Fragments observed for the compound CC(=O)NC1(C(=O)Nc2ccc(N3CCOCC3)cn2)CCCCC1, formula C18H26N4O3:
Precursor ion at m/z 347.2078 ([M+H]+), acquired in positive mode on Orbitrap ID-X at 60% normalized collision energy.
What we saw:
- STRONG (30-100%): 98.096 [C6H12N+], 181.097 [C9H13N2O2+]
- MEDIUM (5-30%): 95.060 [C5H7N2+], 96.068 [C5H8N2+], 180.113 [C9H14N3O+], 204.113 [C11H14N3O+]
- WEAK (0-5%): 81.070 [C6H9+], 206.092 [C10H12N3O2+]
